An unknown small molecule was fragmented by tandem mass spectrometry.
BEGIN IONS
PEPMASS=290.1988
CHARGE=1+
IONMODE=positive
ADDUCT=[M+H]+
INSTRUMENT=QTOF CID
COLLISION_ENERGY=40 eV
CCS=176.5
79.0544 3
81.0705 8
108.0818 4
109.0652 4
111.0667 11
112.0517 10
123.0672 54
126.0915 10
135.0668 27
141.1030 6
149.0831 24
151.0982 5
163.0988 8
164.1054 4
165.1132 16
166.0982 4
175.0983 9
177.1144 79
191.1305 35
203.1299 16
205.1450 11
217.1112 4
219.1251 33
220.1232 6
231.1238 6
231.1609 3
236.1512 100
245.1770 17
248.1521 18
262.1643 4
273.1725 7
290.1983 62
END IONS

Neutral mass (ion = [M+H]+): 290.1988 - 1.0073 = 289.1915 Da.
Even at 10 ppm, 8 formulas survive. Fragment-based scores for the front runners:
C13H28N3O2P -1.3 ppm, 82%
C14H28ClN3O -2.0 ppm, 64%
C15H23N5O +4.4 ppm, 98%
C15H31NS2 +6.0 ppm, 32%
C14H27NO5 +9.0 ppm, 70%
Best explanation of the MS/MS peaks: C15H23N5O (+4.4 ppm, RDBE 7).
Main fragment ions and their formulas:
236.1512 C11H18N5O+, loss of C4H6
219.1251 C11H15N4O+, loss of C4H9N
191.1305 C10H15N4+, loss of C5H9NO
177.1144 C9H13N4+, loss of C6H11NO
149.0831 C7H9N4+, loss of C8H15NO
135.0668 C6H7N4+, loss of C9H17NO
123.0672 C5H7N4+, loss of C10H17NO
Result: 1-{6-[(cyclopropylmethyl)amino]pyrimidin-4-yl}-6-methylpiperidine-3-carboxamide | C15H23N5O | c1c(NCC2CC2)ncnc1N1CC(C(N)=O)CCC1C
